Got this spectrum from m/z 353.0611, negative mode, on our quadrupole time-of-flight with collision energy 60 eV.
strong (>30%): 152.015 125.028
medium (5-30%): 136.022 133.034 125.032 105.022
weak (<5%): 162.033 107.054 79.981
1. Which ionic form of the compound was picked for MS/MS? [M-H]-
2. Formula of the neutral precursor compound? C15H15FN2O5S
3. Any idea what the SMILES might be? C(Oc1cc(F)ccc1NC(=O)c1coc(S(N)(=O)=O)c1)C1CC1
